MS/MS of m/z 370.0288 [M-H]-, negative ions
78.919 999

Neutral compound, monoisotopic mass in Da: 371.0368. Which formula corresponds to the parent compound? C15H18BrNO5. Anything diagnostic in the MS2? 78.919 = bromide. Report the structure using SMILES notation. O=C(O)CCN(Cc1cccc(Br)c1)C(=O)C1COCCO1. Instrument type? Bruker timsTOF Pro 2. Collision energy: 60 eV. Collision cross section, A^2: 183.6.
